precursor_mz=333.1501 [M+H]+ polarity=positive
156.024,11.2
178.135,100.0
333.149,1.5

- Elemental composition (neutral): C15H20N6OS
- Key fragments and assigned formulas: 178.135 C10H16N3+, 156.024 C5H6N3OS+
- Report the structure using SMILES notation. s1c(CC)nnc1NC(=O)N1CCN(Cc2ccccn2)CC1
- Which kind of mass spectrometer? Bruker timsTOF Pro 2
- Energy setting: 20 eV
- CCS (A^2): 184.3
